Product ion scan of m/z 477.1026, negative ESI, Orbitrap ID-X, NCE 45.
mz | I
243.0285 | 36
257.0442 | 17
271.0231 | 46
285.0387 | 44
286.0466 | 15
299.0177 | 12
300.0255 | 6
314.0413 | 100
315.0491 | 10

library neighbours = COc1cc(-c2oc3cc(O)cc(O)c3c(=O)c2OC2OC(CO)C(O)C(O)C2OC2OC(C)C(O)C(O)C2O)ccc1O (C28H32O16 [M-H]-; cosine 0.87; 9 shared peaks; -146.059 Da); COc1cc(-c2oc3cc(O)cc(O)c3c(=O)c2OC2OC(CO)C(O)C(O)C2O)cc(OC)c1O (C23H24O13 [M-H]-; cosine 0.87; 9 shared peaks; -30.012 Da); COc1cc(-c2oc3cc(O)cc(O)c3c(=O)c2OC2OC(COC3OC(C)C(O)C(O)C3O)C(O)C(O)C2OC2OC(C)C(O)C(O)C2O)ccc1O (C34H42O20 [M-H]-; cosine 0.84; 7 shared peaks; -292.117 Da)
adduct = [M-H]-
candidate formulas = C20H24F2O9S (-2.2 ppm), C22H22O12 (-2.6 ppm), C29H19ClF4 (-2.6 ppm), C10H20ClF5N8O6 (-3.3 ppm), C10H24F5N8O2PS2 (-4.7 ppm); 218 CHNOPSFCl formulas within 5 ppm
formula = C22H22O12
fragments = 314.0413 C16H10O7-; 285.0387 C15H9O6-; 271.0231 C14H7O6-
class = Flavonoid glycosides
np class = Shikimates and Phenylpropanoids > Flavonoids
smiles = COc1cc(-c2oc3cc(O)cc(O)c3c(=O)c2OC2OC(CO)C(O)C(O)C2O)ccc1O
name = Isorhamnetin 3-galactoside
